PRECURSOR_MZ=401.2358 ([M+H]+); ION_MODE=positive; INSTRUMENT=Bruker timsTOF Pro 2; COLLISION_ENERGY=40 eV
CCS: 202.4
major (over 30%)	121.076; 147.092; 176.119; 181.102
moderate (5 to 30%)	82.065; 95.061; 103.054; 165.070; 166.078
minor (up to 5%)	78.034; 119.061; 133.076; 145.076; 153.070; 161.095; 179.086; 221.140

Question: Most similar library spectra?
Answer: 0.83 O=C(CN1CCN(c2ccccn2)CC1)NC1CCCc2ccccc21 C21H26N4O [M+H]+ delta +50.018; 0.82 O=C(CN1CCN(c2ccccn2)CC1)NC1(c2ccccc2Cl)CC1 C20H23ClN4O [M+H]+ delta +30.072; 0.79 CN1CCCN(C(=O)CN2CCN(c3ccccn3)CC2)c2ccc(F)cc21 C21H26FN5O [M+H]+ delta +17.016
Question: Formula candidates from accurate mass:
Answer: C20H34FN2O3P (-1.5 ppm), C14H28N10O4 (-2.4 ppm), C17H30ClFN8 (+4.8 ppm), C25H28N4O (+5.5 ppm), C21H33FO6 (+6.0 ppm); 70 CHNOPSFCl formulas within 10 ppm
Question: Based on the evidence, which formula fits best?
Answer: C25H28N4O
Question: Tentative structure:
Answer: O=C(CN1CCN(c2ccccn2)CC1)NC(Cc1ccccc1)c1ccccc1
